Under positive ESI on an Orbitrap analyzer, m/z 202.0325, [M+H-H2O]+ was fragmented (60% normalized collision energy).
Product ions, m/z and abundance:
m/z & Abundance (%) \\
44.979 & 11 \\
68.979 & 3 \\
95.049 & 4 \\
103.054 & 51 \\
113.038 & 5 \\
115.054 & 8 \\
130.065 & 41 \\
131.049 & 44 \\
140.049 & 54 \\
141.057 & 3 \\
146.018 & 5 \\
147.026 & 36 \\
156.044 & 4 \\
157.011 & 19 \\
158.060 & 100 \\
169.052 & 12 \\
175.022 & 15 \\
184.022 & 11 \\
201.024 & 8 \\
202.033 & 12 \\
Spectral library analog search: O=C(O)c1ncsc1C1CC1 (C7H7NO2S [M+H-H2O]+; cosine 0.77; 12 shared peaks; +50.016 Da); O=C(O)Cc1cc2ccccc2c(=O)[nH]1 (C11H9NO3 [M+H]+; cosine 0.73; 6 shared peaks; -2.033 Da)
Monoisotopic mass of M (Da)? 219.0354
Formula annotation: C11H9NO2S
Formula, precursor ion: C11H8NOS+
Fragment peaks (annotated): 201.024 C11H7NOS+, 184.022 C11H6NS+, 157.011 C10H5S+, 68.979 C3HS+
Functional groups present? carboxylic acid; benzene ring; thiazole
Best-matching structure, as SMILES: O=C(O)c1ncsc1Cc1ccccc1
